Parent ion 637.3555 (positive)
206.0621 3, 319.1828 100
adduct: [2M+H]+
formula: C18H23FN2O2
instrument: Bruker timsTOF Pro 2
collision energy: 40 eV
ccs: 239.4
